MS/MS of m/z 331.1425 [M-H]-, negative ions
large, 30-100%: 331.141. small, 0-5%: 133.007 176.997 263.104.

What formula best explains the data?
C17H16N8
The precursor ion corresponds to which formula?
C17H15N8-
What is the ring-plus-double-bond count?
14
Superclass/class:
Organoheterocyclic compounds / Benzimidazoles
What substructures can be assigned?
aniline nitrogen, benzene ring, imidazole, pyrazole, pyrimidine
What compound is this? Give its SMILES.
c1cc(Nc2cc(C3CC3)[nH]n2)nc(Nc2ccc3nc[nH]c3c2)n1
Structure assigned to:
2-N-(1H-benzimidazol-5-yl)-4-N-(3-cyclopropyl-1H-pyrazol-5-yl)pyrimidine-2,4-diamine
Instrument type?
Orbitrap ID-X
Which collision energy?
20% (normalized)
